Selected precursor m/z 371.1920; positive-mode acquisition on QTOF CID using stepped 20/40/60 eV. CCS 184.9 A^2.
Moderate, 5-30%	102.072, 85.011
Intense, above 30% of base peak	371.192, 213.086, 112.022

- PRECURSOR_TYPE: [M+H]+
- Exact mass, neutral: 370.1839
- Elemental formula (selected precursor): C17H28FN4O2S+
- Which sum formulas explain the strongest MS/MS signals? 213.086 C10H14FN2S+, 102.072 C5H9FN+
- Determine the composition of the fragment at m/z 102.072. C5H9FN+
- Which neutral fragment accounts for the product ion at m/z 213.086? C7H14N2O2
- Based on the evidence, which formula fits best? C17H27FN4O2S
- Unsaturation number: 6
- Identify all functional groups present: amide; tertiary amine; morpholine; pyrrolidine; thiazole
- Translate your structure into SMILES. C1CN(C(=O)CN(C)CC2CC(F)CN2Cc2scnc2C)CCO1
